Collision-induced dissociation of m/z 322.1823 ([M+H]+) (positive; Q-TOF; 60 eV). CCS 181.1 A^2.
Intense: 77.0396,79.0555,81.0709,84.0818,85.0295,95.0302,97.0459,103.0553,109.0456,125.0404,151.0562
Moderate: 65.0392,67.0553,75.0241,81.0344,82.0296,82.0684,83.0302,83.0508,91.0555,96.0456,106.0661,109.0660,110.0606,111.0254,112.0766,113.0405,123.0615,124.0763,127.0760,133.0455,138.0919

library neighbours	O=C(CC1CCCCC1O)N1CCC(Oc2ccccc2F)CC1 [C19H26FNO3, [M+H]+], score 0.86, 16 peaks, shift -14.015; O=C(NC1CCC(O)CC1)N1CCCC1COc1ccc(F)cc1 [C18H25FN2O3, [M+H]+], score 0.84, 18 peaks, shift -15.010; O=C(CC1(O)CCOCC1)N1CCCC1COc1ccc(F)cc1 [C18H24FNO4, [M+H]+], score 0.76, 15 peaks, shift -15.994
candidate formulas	C15H25F2NO4 (-0.4 ppm), C18H24FNO3 (+3.1 ppm), C16H21F2N5 (-4.6 ppm), C11H27N7S2 (-6.0 ppm), C21H23NO2 (+6.7 ppm); 21 CHNOPSFCl formulas within 10 ppm
formula	C18H24FNO3
precursor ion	C18H25FNO3+
fragments	125.0404 C7H6FO+; 95.0302 C6H4F+; 85.0295 C4H5O2+; 84.0818 C5H10N+; 81.0709 C6H9+
smiles	O=C(CCC1CCCO1)N1CCC(Oc2ccc(F)cc2)CC1
